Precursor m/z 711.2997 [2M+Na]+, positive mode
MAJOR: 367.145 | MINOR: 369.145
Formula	C19H24N2O2S
Instrument	Bruker timsTOF Pro 2
Collision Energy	40 eV
Ccs	253.6
